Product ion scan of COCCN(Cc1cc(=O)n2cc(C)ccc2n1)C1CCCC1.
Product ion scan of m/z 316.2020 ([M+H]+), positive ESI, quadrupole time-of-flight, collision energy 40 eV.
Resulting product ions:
strong (>30%): 145.0765 [C9H9N2+] 173.0715 [C10H9N2O+]
medium (5-30%): 172.0874 [C10H10N3+] 216.1131 [C12H14N3O+]
weak (<5%): 88.0761 [C4H10NO+] 110.0605 171.0795 248.1397 [C13H18N3O2+]
